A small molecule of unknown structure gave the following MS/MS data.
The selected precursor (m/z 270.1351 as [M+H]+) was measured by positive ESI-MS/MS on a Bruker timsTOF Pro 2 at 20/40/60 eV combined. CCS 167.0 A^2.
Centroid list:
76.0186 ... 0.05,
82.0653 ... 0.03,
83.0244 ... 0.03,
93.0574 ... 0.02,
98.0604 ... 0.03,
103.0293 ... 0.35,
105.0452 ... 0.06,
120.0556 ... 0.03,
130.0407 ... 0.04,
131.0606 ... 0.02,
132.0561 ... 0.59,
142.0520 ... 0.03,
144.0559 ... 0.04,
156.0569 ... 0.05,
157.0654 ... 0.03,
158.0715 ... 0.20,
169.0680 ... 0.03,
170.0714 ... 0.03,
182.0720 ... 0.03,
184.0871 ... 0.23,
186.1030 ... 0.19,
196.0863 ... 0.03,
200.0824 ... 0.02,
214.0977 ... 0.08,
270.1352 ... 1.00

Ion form [M+H]+; neutral M computed as 270.1351 - 1.0073 = 269.1278.
For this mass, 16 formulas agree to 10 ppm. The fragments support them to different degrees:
C6H17ClFN9 -0.5 ppm, 38%
C14H15N5O +0.6 ppm, 99%
C11H16FN5O2 -3.6 ppm, 62%
C12H20N3O2P -5.5 ppm, 57%
The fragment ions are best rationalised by C14H15N5O (delta +0.6 ppm, RDBE 10).
Top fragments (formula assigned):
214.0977 C12H12N3O+, loss of C2H4N2
186.1030 C11H12N3+, loss of C3H4N2O
184.0871 C11H10N3+, loss of C3H6N2O
158.0715 C9H8N3+, loss of C5H8N2O
156.0569 C9H6N3+, loss of C5H10N2O
132.0561 C7H6N3+, loss of C7H10N2O
105.0452 C6H5N2+, loss of C8H11N3O
103.0293 C6H3N2+, loss of C8H13N3O
76.0186 C5H2N+, loss of C9H14N4O
Bond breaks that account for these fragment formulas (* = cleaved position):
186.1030 *C1CCN(c2ccc(C#N)cn2)CC1
184.0871 *C1CCN(c2ccc(C#N)cn2)CC1
105.0452 *c1ccc(C#N)cn1
103.0293 *c1ccc(C#N)cn1
Spectrum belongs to 6-[4-(3-methyl-1,2,4-oxadiazol-5-yl)piperidin-1-yl]pyridine-3-carbonitrile (C14H15N5O); structure given as C1CN(c2ccc(C#N)cn2)CCC1c1nc(C)no1.
